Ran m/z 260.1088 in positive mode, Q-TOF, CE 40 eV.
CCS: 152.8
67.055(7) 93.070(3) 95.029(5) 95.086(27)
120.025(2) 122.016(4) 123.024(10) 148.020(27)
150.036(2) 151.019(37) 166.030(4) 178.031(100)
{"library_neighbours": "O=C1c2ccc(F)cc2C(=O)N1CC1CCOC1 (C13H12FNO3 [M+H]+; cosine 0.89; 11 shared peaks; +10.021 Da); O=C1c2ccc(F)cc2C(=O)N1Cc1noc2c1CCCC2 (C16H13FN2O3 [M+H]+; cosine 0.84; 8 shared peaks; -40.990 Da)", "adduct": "[M+H-H2O]+", "neutral_mass": "277.1114", "formula": "C15H16FNO3", "fragments": "178.031 C9H5FNO2+; 151.019 C8H4FO2+; 148.020 C8H3FNO+; 123.024 C7H4FO+; 95.086 C7H11+", "smiles": "O=C1c2ccc(F)cc2C(=O)N1CC1(O)CCCCC1"}
